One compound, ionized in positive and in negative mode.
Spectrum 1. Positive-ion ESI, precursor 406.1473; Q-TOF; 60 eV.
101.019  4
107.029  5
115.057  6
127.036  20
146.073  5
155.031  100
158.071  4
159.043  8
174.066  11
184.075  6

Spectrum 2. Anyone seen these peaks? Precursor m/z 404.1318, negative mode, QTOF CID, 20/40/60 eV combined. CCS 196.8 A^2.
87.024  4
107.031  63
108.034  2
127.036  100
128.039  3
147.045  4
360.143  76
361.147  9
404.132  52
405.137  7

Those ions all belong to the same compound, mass 405.1400 from 406.1473 as [M+H]+, 405.1391 from 404.1318 as [M-H]-.
1. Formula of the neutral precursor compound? C21H21F2NO5
2. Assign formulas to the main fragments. from the [M-H]- precursor, 360.143 C20H20F2NO3-, 147.045 C9H7O2-, 127.036 C7H5F2-, 107.031 C7H4F-, 87.024 C7H3-
3. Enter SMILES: COc1cc2c(cc1OC)C(CC(=O)O)N(C(=O)c1cc(F)c(C)cc1F)CC2
